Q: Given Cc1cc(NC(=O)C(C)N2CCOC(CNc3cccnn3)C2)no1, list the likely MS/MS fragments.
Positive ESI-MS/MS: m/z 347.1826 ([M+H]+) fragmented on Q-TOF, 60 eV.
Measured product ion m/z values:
- over 30%: 134.0722 [C7H8N3+]
- 5 to 30%: 107.0613 [C6H7N2+] 108.0566 [C5H6N3+] 152.0825 [C7H10N3O+] 94.0528 [C5H6N2+] 81.0447 [C4H5N2+] 106.0407 [C5H4N3+]
- up to 5%: 80.0499 [C5H6N+] 79.0294 [C4H3N2+] 117.0452 [C7H5N2+] 126.0918 [C7H12NO+]
CCS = 178.9
